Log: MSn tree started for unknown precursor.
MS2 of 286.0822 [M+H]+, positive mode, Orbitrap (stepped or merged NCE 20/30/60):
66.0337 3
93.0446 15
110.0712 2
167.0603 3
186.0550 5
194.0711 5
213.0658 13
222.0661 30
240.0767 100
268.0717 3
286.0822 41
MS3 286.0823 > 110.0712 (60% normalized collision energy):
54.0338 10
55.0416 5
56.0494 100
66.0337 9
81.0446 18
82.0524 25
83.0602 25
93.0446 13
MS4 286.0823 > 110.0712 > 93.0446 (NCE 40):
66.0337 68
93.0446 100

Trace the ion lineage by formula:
C14H12N3O4+ -(C9H4O4)-> C5H8N3+ -(H3N)-> C5H5N2+
Q: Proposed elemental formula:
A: C14H11N3O4
Q: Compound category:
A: Carboxylic acids and derivatives / Amino acids, peptides, and analogues
Q: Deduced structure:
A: O=C(O)C(Cc1cnc[nH]1)N1C(=O)c2ccccc2C1=O
Q: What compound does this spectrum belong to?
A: phathalic-anhydride L-histidine
